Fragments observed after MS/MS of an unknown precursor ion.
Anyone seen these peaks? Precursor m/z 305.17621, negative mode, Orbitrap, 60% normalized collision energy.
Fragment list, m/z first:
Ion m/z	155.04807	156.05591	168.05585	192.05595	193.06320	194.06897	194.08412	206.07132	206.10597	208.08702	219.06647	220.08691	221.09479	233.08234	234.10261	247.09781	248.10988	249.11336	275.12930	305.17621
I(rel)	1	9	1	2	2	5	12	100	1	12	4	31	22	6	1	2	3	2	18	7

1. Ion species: [M-H]-
2. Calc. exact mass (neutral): 306.1844
3. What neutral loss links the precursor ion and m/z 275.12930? C2H6
4. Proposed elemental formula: C19H22N4
5. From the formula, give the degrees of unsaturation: 11
6. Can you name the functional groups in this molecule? aniline nitrogen, nitrile, benzene ring, pyridine, imidazole
7. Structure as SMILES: CCCc1cc(NC(C)CC)n2c(nc3ccccc32)c1C#N
